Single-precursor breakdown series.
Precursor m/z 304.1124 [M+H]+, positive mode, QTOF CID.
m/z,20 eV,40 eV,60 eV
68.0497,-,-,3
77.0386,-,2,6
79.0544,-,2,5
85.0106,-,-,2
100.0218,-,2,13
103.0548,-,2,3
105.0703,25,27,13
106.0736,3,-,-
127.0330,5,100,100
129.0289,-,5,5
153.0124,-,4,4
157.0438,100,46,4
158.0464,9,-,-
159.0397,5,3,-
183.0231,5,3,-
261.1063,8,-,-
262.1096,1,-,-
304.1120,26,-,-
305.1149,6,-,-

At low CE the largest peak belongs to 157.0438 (C6H9N2OS+); by high CE, 127.0330 (C5H7N2S+) is largest.
Q: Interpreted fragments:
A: 157.0438 C6H9N2OS+, 127.0330 C5H7N2S+, 105.0703 C8H9+, 100.0218 C4H6NS+
Q: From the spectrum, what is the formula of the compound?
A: C15H17N3O2S
Q: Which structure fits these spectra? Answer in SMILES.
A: Cc1cccc(CNC(=O)Nc2nc3c(s2)COCC3)c1
